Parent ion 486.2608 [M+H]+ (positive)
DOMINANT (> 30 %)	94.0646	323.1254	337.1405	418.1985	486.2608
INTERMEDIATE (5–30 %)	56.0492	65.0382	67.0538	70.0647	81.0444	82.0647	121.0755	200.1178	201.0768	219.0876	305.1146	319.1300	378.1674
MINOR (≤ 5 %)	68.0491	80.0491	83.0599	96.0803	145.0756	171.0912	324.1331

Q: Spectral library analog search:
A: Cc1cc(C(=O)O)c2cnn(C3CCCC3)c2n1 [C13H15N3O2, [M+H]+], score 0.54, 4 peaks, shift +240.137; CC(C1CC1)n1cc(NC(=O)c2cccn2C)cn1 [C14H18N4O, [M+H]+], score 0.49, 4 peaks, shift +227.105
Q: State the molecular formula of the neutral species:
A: C27H31N7O2
Q: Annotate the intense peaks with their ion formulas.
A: 418.1985 C22H24N7O2+, 323.1254 C16H15N6O2+, 94.0646 C6H8N+
Q: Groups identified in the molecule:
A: ketone, tertiary amine, pyridine, piperazine, pyrimidine, alkyne
Q: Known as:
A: Palbociclib-propargyl
Q: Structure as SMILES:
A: c1cc(Nc2ncc3c(C)c(C(C)=O)c(=O)n(C4CCCC4)c3n2)ncc1N1CCN(CC#C)CC1
Q: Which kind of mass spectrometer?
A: Orbitrap ID-X
Q: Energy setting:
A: NCE 20/45/60 merged
